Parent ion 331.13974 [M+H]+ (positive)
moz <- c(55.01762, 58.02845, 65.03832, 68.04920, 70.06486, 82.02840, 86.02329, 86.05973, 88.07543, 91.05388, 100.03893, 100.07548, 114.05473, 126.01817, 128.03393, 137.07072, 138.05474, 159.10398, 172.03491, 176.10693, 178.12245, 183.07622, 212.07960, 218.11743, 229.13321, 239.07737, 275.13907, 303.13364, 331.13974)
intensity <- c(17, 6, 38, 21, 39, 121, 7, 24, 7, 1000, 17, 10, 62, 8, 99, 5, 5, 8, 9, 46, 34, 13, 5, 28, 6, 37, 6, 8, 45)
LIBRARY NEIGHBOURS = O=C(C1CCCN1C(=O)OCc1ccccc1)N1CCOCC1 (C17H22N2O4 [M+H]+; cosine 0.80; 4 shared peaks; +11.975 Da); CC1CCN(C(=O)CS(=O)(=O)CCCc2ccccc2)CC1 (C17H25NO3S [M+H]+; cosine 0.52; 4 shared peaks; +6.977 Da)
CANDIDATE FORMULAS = C14H26ClF2O2P (-0.7 ppm), C16H18N4O4 (-1.0 ppm), C9H24ClN6O3P (-3.5 ppm), C11H21F3N4O2S (-3.8 ppm); 27 CHNOPSFCl formulas within 5 ppm
FORMULA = C16H18N4O4
SMILES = O=C(O)Cn1cc(C(=O)N2CCC(OCc3ccccc3)C2)nn1
INSTRUMENT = Orbitrap ID-X
COLLISION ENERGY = stepped or merged NCE 20/30/60
